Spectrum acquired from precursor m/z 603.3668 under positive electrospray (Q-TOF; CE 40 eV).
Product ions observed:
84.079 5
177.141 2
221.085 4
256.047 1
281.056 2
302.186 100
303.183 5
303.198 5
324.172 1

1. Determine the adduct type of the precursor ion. [2M+H]+
2. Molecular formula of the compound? C17H23N3O2
3. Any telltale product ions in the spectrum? 84.079 = tetrahydropyridinium (piperidine type)
4. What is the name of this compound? 4-[3-(phenylamino)piperidine-1-carbonyl]piperidin-2-one
5. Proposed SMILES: O=C1CC(C(=O)N2CCCC(Nc3ccccc3)C2)CCN1
